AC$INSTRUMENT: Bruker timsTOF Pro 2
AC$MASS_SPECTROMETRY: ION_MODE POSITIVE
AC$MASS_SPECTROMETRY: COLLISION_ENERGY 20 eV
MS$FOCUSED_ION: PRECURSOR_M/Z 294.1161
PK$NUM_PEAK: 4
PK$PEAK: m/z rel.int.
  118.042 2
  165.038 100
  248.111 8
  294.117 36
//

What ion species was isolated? [M+H]+
Monoisotopic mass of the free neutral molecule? 293.1086
Deduce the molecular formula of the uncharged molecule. C15H19NO3S
Precursor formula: C15H20NO3S+
Compound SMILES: CSCc1ccc(C(=O)N2CCC(C)(C(=O)O)C2)cc1
